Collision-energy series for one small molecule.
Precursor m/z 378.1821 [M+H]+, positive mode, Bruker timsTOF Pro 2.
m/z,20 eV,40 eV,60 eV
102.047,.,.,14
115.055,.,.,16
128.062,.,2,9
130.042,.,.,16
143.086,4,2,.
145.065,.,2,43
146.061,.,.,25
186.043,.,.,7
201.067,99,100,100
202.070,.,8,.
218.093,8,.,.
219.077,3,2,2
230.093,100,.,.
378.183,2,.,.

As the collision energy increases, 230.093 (C12H12N3O2+) gives way to 201.067 (C11H9N2O2+) as the dominant ion.
Main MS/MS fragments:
230.093 C12H12N3O2+; 201.067 C11H9N2O2+; 146.061 C9H8NO+; 145.065 C10H9O+; 130.042 C7H4N3+; 115.055 C9H7+; 102.047 C8H6+
Molecular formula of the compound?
C22H23N3O3
Structure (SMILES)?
COc1cccc(-c2cc(C(=O)NCC3CCOC3c3ccccc3)[nH]n2)c1
